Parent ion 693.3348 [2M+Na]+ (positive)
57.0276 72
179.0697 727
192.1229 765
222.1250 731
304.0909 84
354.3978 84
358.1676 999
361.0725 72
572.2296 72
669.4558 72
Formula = C18H25NO5
Fragments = 179.0697 C10H11O3+
Smiles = CCCOc1ccc(C(=O)N2CCC(C(=O)O)C2)cc1OCCC
Name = 1-(3,4-dipropoxybenzoyl)pyrrolidine-3-carboxylic acid
Instrument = Bruker timsTOF Pro 2
Collision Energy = 60 eV
Ccs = 264.8
